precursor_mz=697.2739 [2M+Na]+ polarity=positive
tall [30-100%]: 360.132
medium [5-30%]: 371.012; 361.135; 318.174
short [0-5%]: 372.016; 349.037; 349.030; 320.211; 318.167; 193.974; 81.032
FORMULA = C19H19N3O3
FRAGMENTS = 360.132 C19H19N3NaO3+
SMILES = CCN(C)C(=O)c1cccc(OCc2nnc(-c3ccccc3)o2)c1
INSTRUMENT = Bruker timsTOF Pro 2
COLLISION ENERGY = 20/40/60 eV combined
CCS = 253.1
